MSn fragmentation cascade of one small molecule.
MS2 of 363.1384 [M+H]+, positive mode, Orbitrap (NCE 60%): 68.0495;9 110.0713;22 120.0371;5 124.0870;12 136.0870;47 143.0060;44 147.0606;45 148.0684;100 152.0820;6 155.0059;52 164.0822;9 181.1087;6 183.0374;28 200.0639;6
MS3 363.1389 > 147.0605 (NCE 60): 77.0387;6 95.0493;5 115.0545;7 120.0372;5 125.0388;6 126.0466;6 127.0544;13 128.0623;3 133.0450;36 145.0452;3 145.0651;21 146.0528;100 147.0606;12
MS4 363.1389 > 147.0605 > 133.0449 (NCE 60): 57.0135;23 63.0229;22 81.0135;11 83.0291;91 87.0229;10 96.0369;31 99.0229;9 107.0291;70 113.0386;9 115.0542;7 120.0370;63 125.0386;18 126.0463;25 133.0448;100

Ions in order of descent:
C18H21ClFN4O+ -(C8H13ClN4O)-> C10H8F+ -(CH2)-> C9H6F+
Q: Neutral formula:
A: C18H20ClFN4O
Q: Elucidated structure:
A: Cc1nnc2n1CC(C(=O)NCC1(c3ccc(F)cc3Cl)CC1)CC2
